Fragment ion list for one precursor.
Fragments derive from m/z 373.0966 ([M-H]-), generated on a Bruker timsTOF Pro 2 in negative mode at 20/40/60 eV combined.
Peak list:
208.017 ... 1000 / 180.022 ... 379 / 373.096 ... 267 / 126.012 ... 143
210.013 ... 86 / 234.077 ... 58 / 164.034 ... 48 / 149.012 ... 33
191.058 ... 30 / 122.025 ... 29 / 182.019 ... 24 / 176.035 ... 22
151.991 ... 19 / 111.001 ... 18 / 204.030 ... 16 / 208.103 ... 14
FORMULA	C19H19ClN2O4
SMILES	COc1ccc(N2CC(C(=O)Nc3ccc(Cl)cc3)CC2=O)c(OC)c1
NAME	N-(4-chlorophenyl)-1-(2,4-dimethoxyphenyl)-5-oxopyrrolidine-3-carboxamide
